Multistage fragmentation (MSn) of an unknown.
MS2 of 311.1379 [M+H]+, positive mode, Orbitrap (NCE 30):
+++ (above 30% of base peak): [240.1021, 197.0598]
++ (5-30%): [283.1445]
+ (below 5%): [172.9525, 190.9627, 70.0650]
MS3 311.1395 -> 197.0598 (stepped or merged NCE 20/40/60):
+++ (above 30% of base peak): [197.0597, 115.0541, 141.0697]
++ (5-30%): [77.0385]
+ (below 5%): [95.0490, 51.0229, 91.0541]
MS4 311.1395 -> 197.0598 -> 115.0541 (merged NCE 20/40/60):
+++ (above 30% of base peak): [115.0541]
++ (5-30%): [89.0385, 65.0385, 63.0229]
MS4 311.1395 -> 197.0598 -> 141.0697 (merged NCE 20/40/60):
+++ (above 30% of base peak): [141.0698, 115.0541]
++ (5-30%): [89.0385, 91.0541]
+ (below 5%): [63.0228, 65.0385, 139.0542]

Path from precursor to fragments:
C18H19N2O3+ -(C5H10N2O)-> C13H9O2+ -(C2O2)-> C11H9+
FORMULA	C18H18N2O3
SMILES	CC1C(=O)NCCN1C(=O)c1ccc(Oc2ccccc2)cc1
